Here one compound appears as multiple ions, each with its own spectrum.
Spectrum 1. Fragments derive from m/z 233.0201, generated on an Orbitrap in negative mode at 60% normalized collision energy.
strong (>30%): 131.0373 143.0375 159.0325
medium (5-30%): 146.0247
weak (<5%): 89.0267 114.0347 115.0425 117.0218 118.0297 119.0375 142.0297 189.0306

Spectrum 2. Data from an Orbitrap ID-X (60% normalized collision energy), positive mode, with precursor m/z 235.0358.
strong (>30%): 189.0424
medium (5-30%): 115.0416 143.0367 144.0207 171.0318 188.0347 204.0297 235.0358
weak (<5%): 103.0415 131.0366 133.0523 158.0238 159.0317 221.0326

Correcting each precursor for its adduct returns 234.0274 from 233.0201 as [M-H]-, 234.0285 from 235.0358 as [M+H]+.
Formula: C10H6N2O5
Fragments: from the [M-H]- precursor, 159.0325 C9H5NO2-, 143.0375 C9H5NO-
Class: Organoheterocyclic compounds > Quinolines and derivatives > Quinoline carboxylic acids
Smiles: O=C(O)c1c[nH]c2c([N+](=O)[O-])cccc2c1=O
